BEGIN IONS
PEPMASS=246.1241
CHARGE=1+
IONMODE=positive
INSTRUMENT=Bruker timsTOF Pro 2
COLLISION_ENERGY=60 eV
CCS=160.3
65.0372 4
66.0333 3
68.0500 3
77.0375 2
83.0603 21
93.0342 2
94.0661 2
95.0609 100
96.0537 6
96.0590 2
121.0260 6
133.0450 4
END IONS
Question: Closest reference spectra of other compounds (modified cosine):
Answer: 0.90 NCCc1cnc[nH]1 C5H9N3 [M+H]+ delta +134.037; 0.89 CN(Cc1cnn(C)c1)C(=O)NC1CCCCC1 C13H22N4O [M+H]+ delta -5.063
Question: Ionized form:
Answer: [M+H]+
Question: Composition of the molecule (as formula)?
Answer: C13H15N3O2
Question: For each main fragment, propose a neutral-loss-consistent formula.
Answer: 95.0609 C5H7N2+, 83.0603 C4H7N2+, 65.0372 C5H5+
Question: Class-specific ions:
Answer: 77.0375 = phenyl
Question: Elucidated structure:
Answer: CN(Cc1cnn(C)c1)C(=O)c1ccccc1O
Question: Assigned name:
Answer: 2-hydroxy-N-methyl-N-[(1-methyl-1H-pyrazol-4-yl)methyl]benzamide
